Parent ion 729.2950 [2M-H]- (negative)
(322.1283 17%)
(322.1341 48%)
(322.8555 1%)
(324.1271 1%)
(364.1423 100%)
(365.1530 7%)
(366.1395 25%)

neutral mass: 365.1506
formula: C18H24ClN3O3
instrument: Bruker timsTOF Pro 2
collision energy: 20/40/60 eV combined
ccs: 265.5
